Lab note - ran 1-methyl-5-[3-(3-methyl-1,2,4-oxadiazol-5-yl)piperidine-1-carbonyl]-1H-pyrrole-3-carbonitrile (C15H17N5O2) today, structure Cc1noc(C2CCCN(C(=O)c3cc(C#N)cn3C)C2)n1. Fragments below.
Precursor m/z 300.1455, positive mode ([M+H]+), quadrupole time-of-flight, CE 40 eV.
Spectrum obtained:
data = {133.040: (100, "C7H5N2O+"), 105.046: (15, "C6H5N2+"), 78.035: (7, "C5H4N+"), 83.025: (4, "C3H3N2O+"), 194.094: (3, "C9H12N3O2+"), 151.087: (2, "C8H11N2O+")}
Ion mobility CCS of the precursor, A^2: 171.2
